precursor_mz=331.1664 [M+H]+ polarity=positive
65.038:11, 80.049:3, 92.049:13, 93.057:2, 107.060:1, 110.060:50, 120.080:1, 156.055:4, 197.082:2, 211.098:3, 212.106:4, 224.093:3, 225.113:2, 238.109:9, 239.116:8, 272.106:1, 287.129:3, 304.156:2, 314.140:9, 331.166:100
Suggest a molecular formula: C19H18N6. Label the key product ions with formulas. 314.140 C19H16N5+, 238.109 C13H12N5+, 92.049 C6H6N+. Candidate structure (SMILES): Cc1ccc(-n2ncc3c(NCc4ccccn4)ncnc32)cc1C. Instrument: Orbitrap ID-X. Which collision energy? merged NCE 20/45/60.
